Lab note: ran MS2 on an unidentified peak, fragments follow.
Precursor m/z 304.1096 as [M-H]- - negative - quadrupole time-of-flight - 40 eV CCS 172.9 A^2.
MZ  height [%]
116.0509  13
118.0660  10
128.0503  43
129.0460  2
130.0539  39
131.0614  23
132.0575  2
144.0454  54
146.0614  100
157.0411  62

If [M-H]- is correct, the neutral compound is 304.1096 + 1.0073 = 305.1169 Da.
Accurate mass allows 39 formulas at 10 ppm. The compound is C18H15N3O2 (+1.5 ppm, 13 rings plus double bonds).
Proposed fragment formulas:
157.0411 C9H5N2O-, loss of C9H9NO
146.0614 C9H8NO-, loss of C9H6N2O
144.0454 C9H6NO-, loss of C9H8N2O
131.0614 C8H7N2-, loss of C10H7NO2
130.0539 C8H6N2-, loss of C10H8NO2
128.0503 C9H6N-, loss of C9H8N2O2
116.0509 C8H6N-, loss of C10H8N2O2
The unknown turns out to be N-(1H-indol-5-yl)-2-oxo-1,2,3,4-tetrahydroquinoline-4-carboxamide; its formula is C18H15N3O2 and its SMILES is O=C1CC(C(=O)Nc2ccc3[nH]ccc3c2)c2ccccc2N1.
